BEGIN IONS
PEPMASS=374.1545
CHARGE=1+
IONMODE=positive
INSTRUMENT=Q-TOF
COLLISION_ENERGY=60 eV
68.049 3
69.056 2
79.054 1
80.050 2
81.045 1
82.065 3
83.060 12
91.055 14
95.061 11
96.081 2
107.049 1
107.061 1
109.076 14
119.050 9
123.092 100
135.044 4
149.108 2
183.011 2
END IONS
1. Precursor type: [M+H]+
2. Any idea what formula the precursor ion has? C19H24N3O3S+
3. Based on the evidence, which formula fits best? C19H23N3O3S
4. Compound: 8-(2,3-dihydro-1-benzofuran-7-sulfonyl)-3-(1-methyl-1H-pyrazol-5-yl)-8-azabicyclo[3.2.1]octane
5. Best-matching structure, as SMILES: S(=O)(=O)(c1cccc2c1OCC2)N1C2CCC1CC(c1ccnn1C)C2
